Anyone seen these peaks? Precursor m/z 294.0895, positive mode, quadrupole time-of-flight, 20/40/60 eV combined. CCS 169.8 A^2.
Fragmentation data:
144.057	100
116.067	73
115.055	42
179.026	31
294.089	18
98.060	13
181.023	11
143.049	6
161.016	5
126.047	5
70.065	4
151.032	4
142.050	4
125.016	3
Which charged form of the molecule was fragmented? [M+H]+
Provide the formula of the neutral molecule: C15H16ClNO3
Inferred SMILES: O=C(O)C1CCN(C(=O)C2CC2c2cccc(Cl)c2)C1
What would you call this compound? 1-[2-(3-chlorophenyl)cyclopropanecarbonyl]pyrrolidine-3-carboxylic acid
